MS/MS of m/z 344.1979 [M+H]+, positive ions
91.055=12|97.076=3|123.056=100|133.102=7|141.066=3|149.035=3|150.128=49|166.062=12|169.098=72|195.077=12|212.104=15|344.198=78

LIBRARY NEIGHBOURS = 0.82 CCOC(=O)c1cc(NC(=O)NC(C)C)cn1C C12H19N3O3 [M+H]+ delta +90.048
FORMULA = C19H25N3O3
FRAGMENTS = 212.104 C9H14N3O3+; 169.098 C8H13N2O2+; 166.062 C7H8N3O2+; 150.128 C10H16N+; 123.056 C6H7N2O+
SMILES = n1(C)cc(NC(=O)NC(C)CCc2ccccc2)cc1C(=O)OCC
INSTRUMENT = Bruker timsTOF Pro 2
COLLISION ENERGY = 20 eV
CCS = 186.7
